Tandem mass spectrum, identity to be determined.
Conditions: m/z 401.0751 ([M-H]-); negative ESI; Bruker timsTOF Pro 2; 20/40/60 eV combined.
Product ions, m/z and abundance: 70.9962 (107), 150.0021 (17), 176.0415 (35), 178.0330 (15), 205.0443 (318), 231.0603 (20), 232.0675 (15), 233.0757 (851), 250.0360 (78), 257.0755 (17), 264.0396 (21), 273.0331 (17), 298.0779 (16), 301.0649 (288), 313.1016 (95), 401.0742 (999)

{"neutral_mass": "402.0820", "precursor_ion": "C18H17N4O3S2-", "formula": "C18H18N4O3S2", "groups": "amide, furan, thiophene", "smiles": "Cc1nnsc1C(=O)Nc1sc2c(c1C(=O)NCc1ccco1)CCCC2"}
